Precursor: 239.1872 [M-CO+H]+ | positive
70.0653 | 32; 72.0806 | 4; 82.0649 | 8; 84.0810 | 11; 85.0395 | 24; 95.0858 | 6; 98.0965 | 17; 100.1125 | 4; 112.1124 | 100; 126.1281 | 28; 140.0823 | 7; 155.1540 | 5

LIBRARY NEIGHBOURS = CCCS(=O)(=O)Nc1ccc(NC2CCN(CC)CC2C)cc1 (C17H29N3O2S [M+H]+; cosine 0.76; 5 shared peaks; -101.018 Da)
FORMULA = C13H22N4O2
PRECURSOR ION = C12H23N4O+
SMILES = CC(C)CC1C(=O)NCCCN1Cc1nnc(C)o1
INSTRUMENT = Bruker timsTOF Pro 2
COLLISION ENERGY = 40 eV
CCS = 154.5
